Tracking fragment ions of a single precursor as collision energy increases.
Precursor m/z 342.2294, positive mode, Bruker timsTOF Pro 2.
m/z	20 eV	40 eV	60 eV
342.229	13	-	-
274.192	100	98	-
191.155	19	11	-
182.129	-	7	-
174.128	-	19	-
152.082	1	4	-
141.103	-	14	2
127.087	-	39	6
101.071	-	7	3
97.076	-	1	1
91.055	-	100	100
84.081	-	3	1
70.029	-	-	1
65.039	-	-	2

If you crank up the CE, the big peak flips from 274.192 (C16H24N3O+) to 91.055 (C7H7+).
adduct	[M+H]+
formula	C19H27N5O
smiles	CC(Cn1ccnc1)NC(=O)N1CCN(Cc2ccccc2)CC1C
